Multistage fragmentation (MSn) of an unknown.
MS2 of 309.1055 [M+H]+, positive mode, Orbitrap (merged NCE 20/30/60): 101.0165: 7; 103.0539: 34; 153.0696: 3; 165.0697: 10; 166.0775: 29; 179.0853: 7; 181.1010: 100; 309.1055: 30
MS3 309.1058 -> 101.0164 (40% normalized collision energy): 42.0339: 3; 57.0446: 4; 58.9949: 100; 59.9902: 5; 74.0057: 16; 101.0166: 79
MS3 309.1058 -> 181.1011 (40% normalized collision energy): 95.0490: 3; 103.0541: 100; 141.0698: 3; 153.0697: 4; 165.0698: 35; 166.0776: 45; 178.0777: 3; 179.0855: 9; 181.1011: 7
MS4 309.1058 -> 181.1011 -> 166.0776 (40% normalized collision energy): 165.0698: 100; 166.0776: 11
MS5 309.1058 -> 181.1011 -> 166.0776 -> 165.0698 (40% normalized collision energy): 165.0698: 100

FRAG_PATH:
C18H17N2OS+ -(C15H12O)-> C3H5N2S+
C18H17N2OS+ -(C4H4N2OS)-> C14H13+ -(CH3)-> C13H10+ -(H)-> C13H9+
Elemental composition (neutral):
C18H16N2OS
Any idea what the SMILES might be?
CC(C(=O)Nc1nccs1)(c1ccccc1)c1ccccc1
